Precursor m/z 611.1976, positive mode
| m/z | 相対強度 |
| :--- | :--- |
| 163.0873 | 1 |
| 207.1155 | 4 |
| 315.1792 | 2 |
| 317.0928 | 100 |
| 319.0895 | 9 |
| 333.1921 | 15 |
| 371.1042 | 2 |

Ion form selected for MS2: [2M+Na]+. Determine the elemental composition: C14H18N2O3S. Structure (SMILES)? NS(=O)(=O)c1cccc(NC(=O)C23CCC(CC2)C3)c1. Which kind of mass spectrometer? Bruker timsTOF Pro 2. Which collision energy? stepped 20/40/60 eV. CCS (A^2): 242.1.
